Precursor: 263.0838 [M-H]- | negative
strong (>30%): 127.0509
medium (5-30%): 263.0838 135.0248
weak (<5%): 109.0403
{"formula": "C13H13FN2O3", "precursor_ion": "C13H12FN2O3-", "fragments": "135.0248 C8H4FO-; 127.0509 C5H7N2O2-", "smiles": "C1(=O)CCC(NC(=O)Cc2ccc(F)cc2)C(=O)N1", "instrument": "Orbitrap ID-X", "collision_energy": "15% (normalized)"}
